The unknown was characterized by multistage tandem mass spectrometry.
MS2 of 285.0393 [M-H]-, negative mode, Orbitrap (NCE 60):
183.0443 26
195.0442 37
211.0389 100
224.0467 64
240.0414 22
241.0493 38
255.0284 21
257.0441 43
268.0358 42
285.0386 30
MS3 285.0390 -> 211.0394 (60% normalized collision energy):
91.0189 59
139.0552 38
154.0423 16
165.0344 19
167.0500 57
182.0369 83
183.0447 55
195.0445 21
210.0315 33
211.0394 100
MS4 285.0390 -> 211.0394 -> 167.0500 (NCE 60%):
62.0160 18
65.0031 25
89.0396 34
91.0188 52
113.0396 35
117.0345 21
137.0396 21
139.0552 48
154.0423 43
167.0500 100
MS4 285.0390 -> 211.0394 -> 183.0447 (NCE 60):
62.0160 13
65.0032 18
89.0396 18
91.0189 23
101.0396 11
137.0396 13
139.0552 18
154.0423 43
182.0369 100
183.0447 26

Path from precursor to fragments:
C15H9O6- -(C2H2O3)-> C13H7O3- -(CO2)-> C12H7O-
C15H9O6- -(C2H2O3)-> C13H7O3- -(CO)-> C12H7O2-
Q: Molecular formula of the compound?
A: C15H10O6
Q: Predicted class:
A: Anthraquinones
Q: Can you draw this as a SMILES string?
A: O=C1c2cc(O)cc(O)c2C(=O)c2c(O)cc(CO)cc21
Q: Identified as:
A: Citreorosein
